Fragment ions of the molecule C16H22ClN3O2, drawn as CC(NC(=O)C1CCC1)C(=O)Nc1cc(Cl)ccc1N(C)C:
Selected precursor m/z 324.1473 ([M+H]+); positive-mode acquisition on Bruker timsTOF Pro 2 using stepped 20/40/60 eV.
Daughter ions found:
# major
171.0691 [C8H12ClN2+] 126.0921 [C7H12NO+] 154.0871 [C8H12NO2+] 324.1472 [C16H23ClN3O2+] 306.1368 [C16H21ClN3O+] 156.0457
# moderate
83.0494 [C5H7O+] 141.0223 167.0371 [C8H8ClN2+]
